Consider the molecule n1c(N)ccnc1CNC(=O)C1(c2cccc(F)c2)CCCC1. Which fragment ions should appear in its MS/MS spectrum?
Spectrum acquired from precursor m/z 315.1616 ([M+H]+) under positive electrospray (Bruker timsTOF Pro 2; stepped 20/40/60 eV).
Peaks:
>30%: [109.046 [C7H6F+] / 163.092 [C11H12F+] / 315.162 [C17H20FN4O+]]
5-30%: [125.083 / 135.066 [C6H7N4+] / 297.152 [C17H18FN4+]]
<5%: [83.029 / 96.056 [C4H6N3+]]
